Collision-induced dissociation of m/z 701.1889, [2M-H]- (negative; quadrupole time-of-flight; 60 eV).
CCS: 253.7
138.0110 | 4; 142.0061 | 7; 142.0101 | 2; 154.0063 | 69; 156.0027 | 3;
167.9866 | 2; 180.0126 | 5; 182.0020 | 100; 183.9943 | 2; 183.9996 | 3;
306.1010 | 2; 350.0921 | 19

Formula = C16H18ClN3O4
Fragments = 350.0921 C16H17ClN3O4-, 182.0020 C8H5ClNO2-, 154.0063 C7H5ClNO-
Groups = amide, benzene ring, piperidine, aryl chloride
Smiles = CC(=O)N1CCC(NC(=O)Cn2c(=O)oc3cc(Cl)ccc32)CC1
